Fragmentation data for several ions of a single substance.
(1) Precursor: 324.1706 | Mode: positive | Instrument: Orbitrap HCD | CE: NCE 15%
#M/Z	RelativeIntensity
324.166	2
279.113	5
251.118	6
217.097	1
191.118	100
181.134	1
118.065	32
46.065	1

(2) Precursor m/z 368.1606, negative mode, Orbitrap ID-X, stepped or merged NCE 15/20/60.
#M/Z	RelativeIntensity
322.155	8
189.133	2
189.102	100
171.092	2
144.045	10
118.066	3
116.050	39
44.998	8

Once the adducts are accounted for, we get 323.1633 from 324.1706 as [M+H]+, 323.1624 from 368.1606 as [M+HCOO]-.
- Which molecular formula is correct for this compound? C19H21N3O2
- Fragment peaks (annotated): from the [M+HCOO]- precursor, 322.155 C19H20N3O2-, 189.102 C11H13N2O-, 144.045 C9H6NO-, 118.066 C8H8N-, 116.050 C8H6N-
- SMILES: C1(C(=O)NCC)Cc2ccccc2N1C(=O)NCc1ccccc1
